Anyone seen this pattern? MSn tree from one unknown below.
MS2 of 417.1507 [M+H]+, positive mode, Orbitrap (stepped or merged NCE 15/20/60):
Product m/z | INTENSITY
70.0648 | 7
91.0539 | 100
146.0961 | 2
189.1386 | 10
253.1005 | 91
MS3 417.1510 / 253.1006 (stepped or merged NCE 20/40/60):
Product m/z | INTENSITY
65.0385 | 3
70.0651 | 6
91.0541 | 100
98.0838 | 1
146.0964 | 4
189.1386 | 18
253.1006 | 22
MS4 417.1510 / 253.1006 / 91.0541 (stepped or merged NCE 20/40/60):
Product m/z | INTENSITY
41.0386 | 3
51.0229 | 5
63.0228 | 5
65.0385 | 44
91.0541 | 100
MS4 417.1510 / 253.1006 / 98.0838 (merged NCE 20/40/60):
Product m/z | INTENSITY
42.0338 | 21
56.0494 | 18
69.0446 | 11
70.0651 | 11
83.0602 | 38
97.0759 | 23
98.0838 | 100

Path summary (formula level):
C19H22FN6O2S+, minus C7H5FN4 gives C12H17N2O2S+, minus C5H10N2O2S gives C7H7+
C19H22FN6O2S+, minus C7H5FN4 gives C12H17N2O2S+, minus C7H7O2S gives C5H10N2+
Question: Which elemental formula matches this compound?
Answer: C19H21FN6O2S
Question: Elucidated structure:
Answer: O=S(=O)(Cc1ccccc1)N1CCN(Cc2nnnn2-c2cccc(F)c2)CC1
